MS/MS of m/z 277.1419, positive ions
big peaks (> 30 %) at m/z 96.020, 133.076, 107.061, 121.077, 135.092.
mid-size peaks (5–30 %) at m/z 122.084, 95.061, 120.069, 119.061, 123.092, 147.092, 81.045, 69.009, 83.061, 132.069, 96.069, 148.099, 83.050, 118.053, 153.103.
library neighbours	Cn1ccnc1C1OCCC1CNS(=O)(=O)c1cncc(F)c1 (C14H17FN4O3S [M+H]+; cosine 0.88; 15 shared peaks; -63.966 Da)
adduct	[M+H]+
neutral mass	276.1335
formula	C12H16N6O2
fragments	135.092 C8H11N2+, 133.076 C8H9N2+, 121.077 C7H9N2+, 107.061 C6H7N2+, 96.020 C3H2N3O+
groups	amide, imidazole
smiles	c1cn(C)c(C2OCCC2CNC(=O)c2nc[nH]n2)n1
name	N-{[(2R,3S)-2-(1-methyl-1H-imidazol-2-yl)oxolan-3-yl]methyl}-1H-1,2,4-triazole-3-carboxamide
instrument	Bruker timsTOF Pro 2
collision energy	60 eV
